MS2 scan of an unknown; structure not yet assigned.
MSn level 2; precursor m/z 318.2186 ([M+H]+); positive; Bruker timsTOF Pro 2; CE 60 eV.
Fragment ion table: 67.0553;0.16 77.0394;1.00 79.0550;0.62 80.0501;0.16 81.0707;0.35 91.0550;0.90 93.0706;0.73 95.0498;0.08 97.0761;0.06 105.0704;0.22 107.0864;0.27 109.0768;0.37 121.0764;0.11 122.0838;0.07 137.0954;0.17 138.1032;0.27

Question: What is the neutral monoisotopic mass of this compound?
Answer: 317.2103
Question: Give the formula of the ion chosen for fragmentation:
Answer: C18H28N3O2+
Question: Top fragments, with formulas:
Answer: 109.0768 C6H9N2+; 93.0706 C7H9+; 91.0550 C7H7+; 79.0550 C6H7+; 77.0394 C6H5+
Question: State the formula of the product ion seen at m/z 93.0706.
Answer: C7H9+
Question: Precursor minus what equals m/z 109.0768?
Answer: C12H19NO2
Question: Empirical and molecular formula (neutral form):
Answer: C18H27N3O2
Question: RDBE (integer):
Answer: 7
Question: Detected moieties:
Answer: amide, alcohol, pyrimidine
Question: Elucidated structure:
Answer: C1(O)(C2CCCCC2)CC(C(=O)NCc2cc(C)nc(C)n2)C1
